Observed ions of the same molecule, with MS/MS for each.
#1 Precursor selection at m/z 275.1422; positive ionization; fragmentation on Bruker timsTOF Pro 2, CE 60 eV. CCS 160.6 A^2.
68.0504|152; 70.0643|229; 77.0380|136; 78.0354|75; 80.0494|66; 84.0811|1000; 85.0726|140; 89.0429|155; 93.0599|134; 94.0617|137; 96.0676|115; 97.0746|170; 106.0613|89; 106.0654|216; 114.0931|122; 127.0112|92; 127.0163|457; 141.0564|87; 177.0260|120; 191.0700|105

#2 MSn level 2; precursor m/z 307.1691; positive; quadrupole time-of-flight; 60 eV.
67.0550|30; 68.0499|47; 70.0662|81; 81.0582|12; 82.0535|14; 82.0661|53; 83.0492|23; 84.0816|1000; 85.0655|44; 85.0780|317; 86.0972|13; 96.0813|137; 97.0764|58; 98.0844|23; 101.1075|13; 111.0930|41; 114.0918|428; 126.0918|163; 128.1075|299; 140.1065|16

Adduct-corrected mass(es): 306.1611 from 275.1422 as [M+H-CH3OH]+, 306.1618 from 307.1691 as [M+H]+.
Suggest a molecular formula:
C13H26N2O4S
What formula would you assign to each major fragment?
from the [M+H-CH3OH]+ precursor, 106.0654 C7H8N+, 97.0746 C5H9N2+, 84.0811 C5H10N+, 70.0643 C4H8N+, 68.0504 C4H6N+
Proposed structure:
COCCS(=O)(=O)N1CCN(C2CCOCC2)CC1C
